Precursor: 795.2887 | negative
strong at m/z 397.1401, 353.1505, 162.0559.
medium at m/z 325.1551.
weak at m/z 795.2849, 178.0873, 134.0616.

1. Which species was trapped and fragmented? [2M-H]-
2. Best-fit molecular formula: C21H22N2O6
3. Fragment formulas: 397.1401 C21H21N2O6-, 353.1505 C20H21N2O4-, 325.1551 C19H21N2O3-, 178.0873 C10H12NO2-, 162.0559 C9H8NO2-
4. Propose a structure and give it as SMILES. COc1ccc(CNC(=O)CCN2C(=O)C(C)Oc3ccccc32)cc1C(=O)O
5. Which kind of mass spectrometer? Bruker timsTOF Pro 2
6. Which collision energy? 20/40/60 eV combined
7. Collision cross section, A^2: 264.8
